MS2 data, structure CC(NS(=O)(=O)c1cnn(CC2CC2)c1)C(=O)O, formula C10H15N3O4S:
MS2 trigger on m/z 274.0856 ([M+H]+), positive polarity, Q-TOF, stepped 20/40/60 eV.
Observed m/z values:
122.085(6)[C7H10N2+]  130.992(29)[C3H3N2O2S+]  174.034(100)[C5H8N3O2S+]
176.033(3)  185.041(2)  220.038(2)[C6H10N3O4S+]
228.080(11)[C9H14N3O2S+]  274.085(31)[C10H16N3O4S+]
